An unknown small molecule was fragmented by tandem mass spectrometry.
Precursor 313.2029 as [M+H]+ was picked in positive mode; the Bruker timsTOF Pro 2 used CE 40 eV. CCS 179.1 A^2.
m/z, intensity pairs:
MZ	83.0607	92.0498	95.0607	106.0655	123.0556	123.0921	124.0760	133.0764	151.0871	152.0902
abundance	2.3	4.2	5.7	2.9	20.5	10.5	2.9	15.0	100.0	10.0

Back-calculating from [M+H]+, 313.2029 - 1.0073 yields a neutral mass of 312.1956 Da.
With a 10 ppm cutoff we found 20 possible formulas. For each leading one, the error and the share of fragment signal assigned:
C15H25FN4O2 -1.7 ppm, 94%
C18H24N4O +2.0 ppm, 94%
C16H29N2O2P -3.3 ppm, 94%
Fragment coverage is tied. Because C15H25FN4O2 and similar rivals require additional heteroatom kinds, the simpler C18H24N4O is chosen (+2.0 ppm; RDBE 9).
Going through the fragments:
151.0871 C8H11N2O+, loss of C10H14N2
133.0764 C8H9N2+, loss of C10H16N2O
123.0921 C7H11N2+, loss of C11H14N2O
95.0607 C5H7N2+, loss of C13H18N2O
92.0498 C6H6N+, loss of C12H19N3O
Interpreted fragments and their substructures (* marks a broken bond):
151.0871 *C(=O)c1cn(C)nc1C(C)C
123.0921 *c1cn(C)nc1C(C)C
The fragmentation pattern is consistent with CC(C)c1nn(C)cc1C(=O)N1CC(N)C(c2ccccc2)C1, formula C18H24N4O.
